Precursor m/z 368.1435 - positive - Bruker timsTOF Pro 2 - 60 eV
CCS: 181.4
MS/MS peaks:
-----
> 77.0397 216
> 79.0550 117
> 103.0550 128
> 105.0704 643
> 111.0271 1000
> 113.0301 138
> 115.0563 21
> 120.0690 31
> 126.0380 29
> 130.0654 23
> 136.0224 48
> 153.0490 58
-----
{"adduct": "[M+H]+", "formula": "C20H21N3O2S", "smiles": "Cc1ccc(Cc2noc(C3CC(=O)N(CCc4ccccc4)C3)n2)s1", "name": "4-{3-[(5-methylthiophen-2-yl)methyl]-1,2,4-oxadiazol-5-yl}-1-(2-phenylethyl)pyrrolidin-2-one"}
